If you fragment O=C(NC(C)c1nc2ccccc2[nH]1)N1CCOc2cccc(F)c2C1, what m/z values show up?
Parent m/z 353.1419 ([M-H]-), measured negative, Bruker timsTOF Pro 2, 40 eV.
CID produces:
117.047 119
124.035 376
143.062 542
144.059 204
160.087 769 C9H10N3-
166.069 999 C9H9FNO-
Ion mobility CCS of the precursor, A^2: 206.1
